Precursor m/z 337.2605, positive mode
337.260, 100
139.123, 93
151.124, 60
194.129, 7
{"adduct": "[M+H]+", "neutral_mass": "336.2525", "formula": "C18H32N4O2", "rdbe": "5", "smiles": "CCc1nn(C)c(CC)c1CNC(=O)NC1C(C)C(OC)C1(C)C", "instrument": "Bruker timsTOF Pro 2", "collision_energy": "20 eV", "ccs": "191.9"}
